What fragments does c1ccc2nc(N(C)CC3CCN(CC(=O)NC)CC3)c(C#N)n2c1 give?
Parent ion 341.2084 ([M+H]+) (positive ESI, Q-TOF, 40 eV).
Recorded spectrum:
82.065 5 C5H8N+
95.073 3 C6H9N+
98.097 4 C6H12N+
101.071 7 C4H9N2O+
108.081 3 C7H10N+
110.097 70 C7H12N+
138.092 3 C8H12NO+
169.134 100 C9H17N2O+
185.083 5 C10H9N4+
239.129 2 C14H15N4+
